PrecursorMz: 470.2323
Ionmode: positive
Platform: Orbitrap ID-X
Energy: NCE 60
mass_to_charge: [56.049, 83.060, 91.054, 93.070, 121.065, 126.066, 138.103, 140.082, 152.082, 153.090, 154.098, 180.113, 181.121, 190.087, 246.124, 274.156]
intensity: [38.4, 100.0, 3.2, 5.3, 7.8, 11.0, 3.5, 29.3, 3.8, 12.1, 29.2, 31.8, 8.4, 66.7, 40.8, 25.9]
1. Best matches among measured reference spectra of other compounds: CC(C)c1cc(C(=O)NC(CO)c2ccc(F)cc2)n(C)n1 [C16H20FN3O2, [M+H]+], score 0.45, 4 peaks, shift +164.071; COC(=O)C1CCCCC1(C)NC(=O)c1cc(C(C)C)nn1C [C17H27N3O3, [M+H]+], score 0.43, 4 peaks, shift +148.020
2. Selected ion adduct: [M+H]+
3. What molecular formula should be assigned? C25H32ClN5O2
4. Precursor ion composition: C25H33ClN5O2+
5. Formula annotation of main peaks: 246.124 C13H16N3O2+; 83.060 C4H7N2+; 56.049 C3H6N+
6. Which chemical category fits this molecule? Diazinanes / Piperazines
7. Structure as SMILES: CCc1nn(CCCN2CCN(c3cccc(Cl)c3)CC2)c(=O)n1CCOc1ccccc1
8. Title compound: nefazodone
